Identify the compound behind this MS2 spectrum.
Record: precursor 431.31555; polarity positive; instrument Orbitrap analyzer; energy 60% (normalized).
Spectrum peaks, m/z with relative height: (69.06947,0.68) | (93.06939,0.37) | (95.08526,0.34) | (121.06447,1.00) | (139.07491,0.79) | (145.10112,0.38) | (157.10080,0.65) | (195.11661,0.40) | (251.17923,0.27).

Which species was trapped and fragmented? [M+H]+. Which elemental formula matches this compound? C27H42O4. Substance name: (25RS)-Ruscogenin. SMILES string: CC1CCC2(OC1)OC1CC3C4CC=C5CC(O)CC(O)C5(C)C4CCC3(C)C1C2C.
